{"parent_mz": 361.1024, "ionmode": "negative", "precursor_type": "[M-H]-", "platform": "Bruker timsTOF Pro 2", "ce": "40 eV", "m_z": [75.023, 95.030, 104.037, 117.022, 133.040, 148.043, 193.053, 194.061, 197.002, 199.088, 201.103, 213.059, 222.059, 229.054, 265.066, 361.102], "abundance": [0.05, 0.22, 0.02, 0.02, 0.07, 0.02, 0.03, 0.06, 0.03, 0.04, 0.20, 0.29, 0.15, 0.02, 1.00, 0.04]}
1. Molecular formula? C18H19FN2O3S
2. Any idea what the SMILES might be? O=C(Nc1ccc(S(=O)(=O)NC2CCCC2)cc1)c1ccccc1F
